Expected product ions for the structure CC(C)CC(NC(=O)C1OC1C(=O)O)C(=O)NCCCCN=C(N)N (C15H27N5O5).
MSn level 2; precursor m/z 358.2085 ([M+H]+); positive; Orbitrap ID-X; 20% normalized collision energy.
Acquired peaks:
strong [> 30 %]: 358.209 [C15H28N5O5+],114.102 [C5H12N3+]
medium [5–30 %]: 72.081 [C4H10N+]
weak [≤ 5 %]: 244.214 [C11H26N5O+],200.092 [C9H14NO4+],299.161 [C14H23N2O5+],341.182 [C15H25N4O5+],330.214 [C14H28N5O4+],115.087
